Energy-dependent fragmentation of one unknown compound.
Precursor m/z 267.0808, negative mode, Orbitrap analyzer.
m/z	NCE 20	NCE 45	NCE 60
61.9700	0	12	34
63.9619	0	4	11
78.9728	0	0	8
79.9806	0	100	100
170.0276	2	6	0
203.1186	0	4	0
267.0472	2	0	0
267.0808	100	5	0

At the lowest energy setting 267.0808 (C12H15N2O3S-) is the base peak; at the highest, 79.9806 (H2NO2S-) is.
Q: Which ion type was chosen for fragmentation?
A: [M-H]-
Q: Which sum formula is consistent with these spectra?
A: C12H16N2O3S
Q: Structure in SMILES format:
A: O=S(N)(=O)c1ccc(C)cc1C(=O)NCC1CC1
